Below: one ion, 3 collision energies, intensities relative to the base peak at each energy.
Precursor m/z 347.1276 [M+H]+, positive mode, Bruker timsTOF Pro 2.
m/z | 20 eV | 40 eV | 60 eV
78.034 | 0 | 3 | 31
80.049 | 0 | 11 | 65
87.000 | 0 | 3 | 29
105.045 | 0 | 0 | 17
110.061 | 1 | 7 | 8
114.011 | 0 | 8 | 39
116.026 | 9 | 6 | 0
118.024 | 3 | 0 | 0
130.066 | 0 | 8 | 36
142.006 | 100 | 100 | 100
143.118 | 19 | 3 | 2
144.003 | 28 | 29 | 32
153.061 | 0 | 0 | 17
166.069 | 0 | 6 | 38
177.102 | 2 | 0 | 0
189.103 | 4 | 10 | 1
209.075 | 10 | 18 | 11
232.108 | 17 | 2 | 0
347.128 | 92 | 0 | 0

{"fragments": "232.108 C12H14N3O2+; 142.006 C6H5ClNO+; 130.066 C9H8N+; 114.011 C5H5ClN+; 105.045 C6H5N2+; 80.049 C5H6N+; 78.034 C5H4N+", "formula": "C17H19ClN4O2", "smiles": "CN1C(=O)CC(CNC(=O)c2cc(Cl)cn2C)C1c1ccncc1", "name": "4-chloro-1-methyl-N-{[(2R,3S)-1-methyl-5-oxo-2-(pyridin-4-yl)pyrrolidin-3-yl]methyl}-1H-pyrrole-2-carboxamide"}
